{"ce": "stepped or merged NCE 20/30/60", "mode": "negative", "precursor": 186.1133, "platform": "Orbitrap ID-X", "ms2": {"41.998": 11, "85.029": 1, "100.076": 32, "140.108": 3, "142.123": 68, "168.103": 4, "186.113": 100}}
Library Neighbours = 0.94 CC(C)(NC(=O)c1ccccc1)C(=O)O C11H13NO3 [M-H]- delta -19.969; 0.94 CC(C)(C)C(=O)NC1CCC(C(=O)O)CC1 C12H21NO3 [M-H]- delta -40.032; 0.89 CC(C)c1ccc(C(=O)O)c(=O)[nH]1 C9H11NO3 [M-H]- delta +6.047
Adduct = [M-H]-
Candidate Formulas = C9H17NO3 (-1.4 ppm)
Formula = C9H17NO3
Fragments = 142.123 C8H16NO-, 100.076 C5H10NO-, 41.998 CNO-
Neutral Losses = CO2 (carbon dioxide) to 142.123
Diagnostic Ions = 41.998 = cyanate
Smiles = CC(C)(C)C(=O)NCCCC(=O)O
Name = Pivagabine
